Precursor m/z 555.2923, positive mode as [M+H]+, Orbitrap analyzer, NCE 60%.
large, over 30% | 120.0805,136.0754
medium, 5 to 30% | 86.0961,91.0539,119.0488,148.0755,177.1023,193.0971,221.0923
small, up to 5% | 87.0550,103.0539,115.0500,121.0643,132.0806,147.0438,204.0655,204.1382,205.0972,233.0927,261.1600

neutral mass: 554.2853
precursor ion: C28H39N6O6+
fragments: 221.0923 C11H13N2O3+, 193.0971 C10H13N2O2+, 136.0754 C8H10NO+, 120.0805 C8H10N+, 86.0961 C5H12N+
diagnostic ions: 136.0754 = tyrosine immonium, 120.0805 = phenylalanine immonium, 91.0539 = benzyl/tropylium, 86.0961 = leucine/isoleucine immonium
formula: C28H38N6O6
rdbe: 13
groups: amide; phenol; primary amine; benzene ring
smiles: CC(C)CC(NC(=O)C(Cc1ccccc1)NC(=O)CNC(=O)CNC(=O)C(N)Cc1ccc(O)cc1)C(N)=O
name: Leu-Enkephalin amide
